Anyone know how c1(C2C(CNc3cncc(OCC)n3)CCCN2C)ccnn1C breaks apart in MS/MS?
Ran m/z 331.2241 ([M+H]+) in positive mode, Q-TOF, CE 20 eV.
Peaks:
| m/z | rel. int. | ion |
|---|---|---|
| 110.097 | 6 | C7H12N+ |
| 149.108 | 9 | C9H13N2+ |
| 152.083 | 11 | C7H10N3O+ |
| 180.151 | 100 | C10H18N3+ |
| 192.150 | 10 | C11H18N3+ |
| 218.130 | 13 | C12H16N3O+ |
| 249.172 | 9 | C13H21N4O+ |
| 300.183 | 20 | C16H22N5O+ |
| 331.225 | 60 | C17H27N6O+ |
Ion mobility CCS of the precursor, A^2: 178.5
